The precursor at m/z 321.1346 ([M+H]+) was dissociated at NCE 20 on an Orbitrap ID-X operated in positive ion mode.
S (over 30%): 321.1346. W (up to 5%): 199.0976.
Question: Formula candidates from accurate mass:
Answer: C18H16N4O2 (0.0 ppm), C15H25FO2S2 (-2.1 ppm), C13H19F3N4S (-2.9 ppm); 27 CHNOPSFCl formulas within 5 ppm
Question: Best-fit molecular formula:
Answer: C18H16N4O2
Question: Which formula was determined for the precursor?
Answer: C18H17N4O2+
Question: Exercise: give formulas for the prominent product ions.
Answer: 199.0976 C11H11N4+
Question: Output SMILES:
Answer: Nc1nc(-c2ccccc2)nc(N)c1Cc1ccc2c(c1)OCO2
